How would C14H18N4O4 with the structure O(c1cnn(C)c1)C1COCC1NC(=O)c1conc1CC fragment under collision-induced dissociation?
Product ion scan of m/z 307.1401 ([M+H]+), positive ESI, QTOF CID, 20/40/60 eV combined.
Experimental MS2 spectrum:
LARGE, >30% at m/z 307.1403 [C14H19N4O4+]; 167.0816 [C8H11N2O2+]; 124.0394 [C6H6NO2+]; 96.0079 [C4H2NO2+]; 68.0127 [C3H2NO+].
MEDIUM, 5-30% at m/z 149.0710 [C8H9N2O+]; 111.0552 [C5H7N2O+]; 99.0551 [C4H7N2O+].
